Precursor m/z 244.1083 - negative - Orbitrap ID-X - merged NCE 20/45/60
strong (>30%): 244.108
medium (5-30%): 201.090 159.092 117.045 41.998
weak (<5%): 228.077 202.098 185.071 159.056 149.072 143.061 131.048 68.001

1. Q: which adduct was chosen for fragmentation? [M-H]-
2. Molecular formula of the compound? C13H15N3O2
3. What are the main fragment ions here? 201.090 C11H11N3O-; 159.092 C10H11N2-; 41.998 CNO-
4. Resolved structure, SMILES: CC(=O)Nc1ccc(C2=NNC(=O)CC2C)cc1
